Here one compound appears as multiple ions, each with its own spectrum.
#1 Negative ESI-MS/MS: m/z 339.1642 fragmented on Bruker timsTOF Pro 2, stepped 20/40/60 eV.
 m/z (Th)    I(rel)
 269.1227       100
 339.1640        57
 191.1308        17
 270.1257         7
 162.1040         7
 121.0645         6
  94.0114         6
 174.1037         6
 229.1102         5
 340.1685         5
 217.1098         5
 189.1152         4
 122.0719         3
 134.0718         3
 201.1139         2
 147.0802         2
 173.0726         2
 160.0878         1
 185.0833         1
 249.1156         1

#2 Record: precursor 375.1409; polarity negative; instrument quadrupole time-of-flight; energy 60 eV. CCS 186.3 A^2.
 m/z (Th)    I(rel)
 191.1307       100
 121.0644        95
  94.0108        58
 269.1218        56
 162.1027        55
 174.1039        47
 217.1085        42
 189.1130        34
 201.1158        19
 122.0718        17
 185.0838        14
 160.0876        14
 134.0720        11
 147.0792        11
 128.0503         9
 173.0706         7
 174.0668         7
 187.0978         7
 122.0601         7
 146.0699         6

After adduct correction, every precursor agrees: 340.1715 from 339.1642 as [M-H]-, 340.1715 from 375.1409 as [M+Cl]-.
{"formula": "C16H22F2N4O2", "fragments": "from the [M-H]- precursor, 269.1227 C12H15F2N4O-; 191.1308 C10H15N4-; 174.1037 C10H12N3-; 162.1040 C9H12N3-; 94.0114 C2H2F2NO-", "smiles": "O=C(N1CCCC(c2n[nH]c(C3CC3)n2)C1)C(F)(F)C1(O)CCC1"}
